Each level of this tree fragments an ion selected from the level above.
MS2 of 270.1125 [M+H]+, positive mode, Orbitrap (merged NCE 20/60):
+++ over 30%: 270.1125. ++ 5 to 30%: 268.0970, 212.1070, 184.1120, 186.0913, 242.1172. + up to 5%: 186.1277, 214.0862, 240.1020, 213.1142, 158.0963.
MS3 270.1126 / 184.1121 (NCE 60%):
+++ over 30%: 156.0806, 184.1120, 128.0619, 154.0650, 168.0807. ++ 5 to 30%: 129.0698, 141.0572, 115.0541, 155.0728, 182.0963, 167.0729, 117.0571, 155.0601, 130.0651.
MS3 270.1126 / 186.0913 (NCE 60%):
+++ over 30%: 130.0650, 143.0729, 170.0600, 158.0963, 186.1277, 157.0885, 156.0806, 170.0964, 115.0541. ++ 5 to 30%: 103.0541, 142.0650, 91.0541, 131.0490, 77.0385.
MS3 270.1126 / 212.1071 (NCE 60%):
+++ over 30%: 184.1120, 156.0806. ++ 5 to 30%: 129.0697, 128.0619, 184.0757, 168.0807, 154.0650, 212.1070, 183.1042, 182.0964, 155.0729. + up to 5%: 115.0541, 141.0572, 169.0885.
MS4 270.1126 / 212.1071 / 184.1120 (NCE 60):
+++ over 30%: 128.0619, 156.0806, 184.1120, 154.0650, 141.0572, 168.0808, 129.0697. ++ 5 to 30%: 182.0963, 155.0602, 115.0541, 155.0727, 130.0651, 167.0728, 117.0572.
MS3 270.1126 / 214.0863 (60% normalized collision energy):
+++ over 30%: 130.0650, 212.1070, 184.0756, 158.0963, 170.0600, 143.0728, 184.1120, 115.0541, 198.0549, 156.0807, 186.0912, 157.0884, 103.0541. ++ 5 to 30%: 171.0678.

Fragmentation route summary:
C16H16NO3+, minus C3H2O3 gives C13H14N+
C16H16NO3+, minus C4H4O2 gives C12H12NO+
C16H16NO3+, minus C2H2O2 gives C14H14NO+, minus CO gives C13H14N+
C16H16NO3+, minus C3H4O gives C13H12NO2+
{"formula": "C16H15NO3", "smiles": "N12CCCc3cc4cc(C=O)c(=O)oc4c(c31)CCC2"}
